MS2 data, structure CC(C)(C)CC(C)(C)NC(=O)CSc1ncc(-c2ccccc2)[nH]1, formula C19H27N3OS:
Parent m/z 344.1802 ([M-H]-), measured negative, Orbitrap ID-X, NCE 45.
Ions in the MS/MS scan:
344.1792 / 100, 215.0274 / 510, 189.0482 / 126, 187.0326 / 166
175.0326 / 70, 174.0247 / 1000, 143.0607 / 21, 57.9751 / 23
